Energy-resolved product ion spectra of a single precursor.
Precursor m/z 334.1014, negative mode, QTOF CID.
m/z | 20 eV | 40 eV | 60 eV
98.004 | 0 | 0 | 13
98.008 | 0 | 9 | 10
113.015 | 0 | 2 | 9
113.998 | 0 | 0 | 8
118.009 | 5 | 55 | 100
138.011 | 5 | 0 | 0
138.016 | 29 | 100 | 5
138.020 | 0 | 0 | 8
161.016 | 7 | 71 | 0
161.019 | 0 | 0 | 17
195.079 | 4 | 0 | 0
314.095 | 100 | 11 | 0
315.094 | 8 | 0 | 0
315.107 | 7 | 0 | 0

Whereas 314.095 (C16H13FN3O3-) is the most intense fragment under gentle conditions, 118.009 (C7HFN-) prevails under harsh ones.
{"adduct": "[M-H]-", "fragments": "314.095 C16H13FN3O3-, 161.016 C8H2FN2O-, 138.016 C7H2F2N-, 118.009 C7HFN-, 98.004 C7N-", "formula": "C16H15F2N3O3", "smiles": "N#Cc1cc(F)c(C(=O)N2CC3COCCC3(C(N)=O)C2)c(F)c1"}
